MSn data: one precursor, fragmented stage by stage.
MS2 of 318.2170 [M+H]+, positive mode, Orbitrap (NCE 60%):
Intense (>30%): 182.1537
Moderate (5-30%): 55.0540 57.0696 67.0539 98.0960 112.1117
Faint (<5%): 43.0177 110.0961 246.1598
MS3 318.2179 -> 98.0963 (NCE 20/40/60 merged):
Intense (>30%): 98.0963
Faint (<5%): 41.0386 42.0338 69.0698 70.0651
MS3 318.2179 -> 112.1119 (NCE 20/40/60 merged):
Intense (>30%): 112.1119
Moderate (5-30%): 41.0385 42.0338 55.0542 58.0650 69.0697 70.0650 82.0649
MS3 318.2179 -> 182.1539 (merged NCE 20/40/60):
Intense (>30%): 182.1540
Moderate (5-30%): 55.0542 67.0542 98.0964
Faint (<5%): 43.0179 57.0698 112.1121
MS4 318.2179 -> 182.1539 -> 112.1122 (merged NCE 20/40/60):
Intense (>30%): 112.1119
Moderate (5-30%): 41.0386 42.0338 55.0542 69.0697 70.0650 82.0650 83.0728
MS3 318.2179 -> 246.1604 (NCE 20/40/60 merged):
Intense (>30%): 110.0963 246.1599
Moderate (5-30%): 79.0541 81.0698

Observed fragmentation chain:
C18H28N3O2+ -(C12H16N2O2)-> C6H12N+
C18H28N3O2+ -(C11H14N2O2)-> C7H14N+
C18H28N3O2+ -(C7H8N2O)-> C11H20NO+ -(C4H6O)-> C7H14N+
C18H28N3O2+ -(C4H8O)-> C14H20N3O+
{"formula": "C18H27N3O2", "smiles": "c1nc(OCC2CCN(CC3CCOC3)CC2)cc(C2CC2)n1"}
